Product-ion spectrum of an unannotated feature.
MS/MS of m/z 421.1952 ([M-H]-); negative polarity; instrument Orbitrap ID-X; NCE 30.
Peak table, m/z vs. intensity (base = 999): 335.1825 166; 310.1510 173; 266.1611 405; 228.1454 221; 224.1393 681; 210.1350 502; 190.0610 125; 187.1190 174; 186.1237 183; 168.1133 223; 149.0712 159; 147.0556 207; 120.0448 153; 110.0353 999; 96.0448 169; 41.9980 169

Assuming [M-H]-, subtracting the adduct gives 421.1952 + 1.0073 = 422.2025 Da for the neutral.
Mass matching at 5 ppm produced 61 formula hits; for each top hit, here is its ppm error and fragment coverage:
C15H28F2N8O2S +0.2 ppm, 100%
C17H26N8O5 -0.3 ppm, 100%
C16H32FN6O2PS -1.0 ppm, 100%
C18H27FN8OS +2.9 ppm, 100%
Rather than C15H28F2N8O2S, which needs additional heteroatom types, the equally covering C17H26N8O5 is selected (-0.3 ppm, RDBE 9).
Peak-by-peak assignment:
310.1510 C13H20N5O4-, loss of C4H5N3O
266.1611 C12H20N5O2-, loss of C5H5N3O3
228.1454 C9H18N5O2-, loss of C8H7N3O3
224.1393 C11H18N3O2-, loss of C6H7N5O3
186.1237 C8H16N3O2-, loss of C9H9N5O3
168.1133 C8H14N3O-, loss of C9H11N5O4
147.0556 C8H7N2O-, loss of C9H18N6O4
110.0353 C4H4N3O-, loss of C13H21N5O4
41.9980 CNO-, loss of C16H25N7O4; cyanate
Possible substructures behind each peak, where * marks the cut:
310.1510 *C1C=CC(NC(=O)CC(N)CCN(C)C(=N)N)C(C(=O)O)O1
266.1611 *C1C=CC(NC(=O)CC(N)CCN(C)C(=N)N)C(*)O1
110.0353 *n1ccc(N)nc1=O
On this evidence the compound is Blasticidin S (C17H26N8O5), SMILES CN(CCC(N)CC(=O)NC1C=CC(n2ccc(N)nc2=O)OC1C(=O)O)C(=N)N.
Biosynthetic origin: Carbohydrates > Nucleosides > Pyrimidine nucleos(t)ides
Producer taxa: Streptomyces griseochromogenes, Streptomyces morookaense, among others
